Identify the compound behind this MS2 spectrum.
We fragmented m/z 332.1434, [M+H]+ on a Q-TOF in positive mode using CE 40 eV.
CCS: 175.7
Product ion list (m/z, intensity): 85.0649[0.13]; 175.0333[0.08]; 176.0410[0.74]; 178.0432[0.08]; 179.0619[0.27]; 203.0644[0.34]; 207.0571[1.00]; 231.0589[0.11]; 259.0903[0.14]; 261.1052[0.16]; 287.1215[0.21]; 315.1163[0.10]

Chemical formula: C17H21N3O2S. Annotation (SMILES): CC(Sc1ncc(-c2ccccc2)n1CC1CCCO1)C(N)=O.
